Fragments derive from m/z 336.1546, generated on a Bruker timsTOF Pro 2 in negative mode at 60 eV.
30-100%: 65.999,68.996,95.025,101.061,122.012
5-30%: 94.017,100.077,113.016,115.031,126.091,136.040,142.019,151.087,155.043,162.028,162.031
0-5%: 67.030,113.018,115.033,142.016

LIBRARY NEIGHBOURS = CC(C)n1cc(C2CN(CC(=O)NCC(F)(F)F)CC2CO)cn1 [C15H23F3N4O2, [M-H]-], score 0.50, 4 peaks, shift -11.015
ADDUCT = [M-H]-
FORMULA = C14H22F3N3O3
PRECURSOR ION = C14H21F3N3O3-
SMILES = CC(C)(C)C(=O)N1CCCC1C(=O)NCC(=O)NCC(F)(F)F
